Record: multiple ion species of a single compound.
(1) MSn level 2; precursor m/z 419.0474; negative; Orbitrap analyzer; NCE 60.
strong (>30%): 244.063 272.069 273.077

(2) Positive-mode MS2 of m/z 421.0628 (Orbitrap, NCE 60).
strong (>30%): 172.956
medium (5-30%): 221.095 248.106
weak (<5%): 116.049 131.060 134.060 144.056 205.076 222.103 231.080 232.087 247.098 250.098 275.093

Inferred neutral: 420.0547 from 419.0474 as [M-H]-; 420.0555 from 421.0628 as [M+H]+
FORMULA: C22H14Cl2N4O
FRAGMENTS: from the [M+H]+ precursor, 172.956 C7H3Cl2O+
SMILES: O=C(Nc1ccc2[nH]nc(-c3ccc4[nH]ccc4c3)c2c1)c1c(Cl)cccc1Cl
NAME: MD2-TLR4-IN-1
